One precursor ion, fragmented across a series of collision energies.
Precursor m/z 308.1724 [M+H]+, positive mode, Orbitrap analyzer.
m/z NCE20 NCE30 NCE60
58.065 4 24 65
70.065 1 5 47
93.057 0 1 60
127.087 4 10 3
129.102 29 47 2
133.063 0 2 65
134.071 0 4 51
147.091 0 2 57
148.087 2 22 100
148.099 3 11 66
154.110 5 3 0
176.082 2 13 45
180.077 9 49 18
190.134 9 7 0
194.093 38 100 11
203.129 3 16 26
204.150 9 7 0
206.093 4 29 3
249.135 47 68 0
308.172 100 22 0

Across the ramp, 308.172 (C14H22N5O3+) is the base peak at the low end and 148.087 (C8H10N3+) at the high end.
1. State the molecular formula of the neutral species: C14H21N5O3
2. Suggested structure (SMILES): CNC(=O)CN1CCCN(c2nccc(C)c2[N+](=O)[O-])CC1
